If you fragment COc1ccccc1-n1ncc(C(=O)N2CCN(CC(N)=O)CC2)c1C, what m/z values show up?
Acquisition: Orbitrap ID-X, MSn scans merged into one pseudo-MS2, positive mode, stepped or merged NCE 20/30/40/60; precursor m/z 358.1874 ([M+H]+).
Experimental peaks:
-----
- 55.018 3 C3H3O+
- 95.049 3 C6H7O+
- 96.044 4 C5H6NO+
- 103.042 3
- 112.076 3 C6H10NO+
- 117.057 8
- 134.060 2
- 143.060 16 C9H7N2+
- 144.068 6 C9H8N2+
- 146.060 3
- 150.055 3
- 171.055 5 C10H7N2O+
- 172.063 28 C10H8N2O+
- 183.055 9 C11H7N2O+
- 200.058 27 C11H8N2O2+
- 215.082 100 C12H11N2O2+
-----
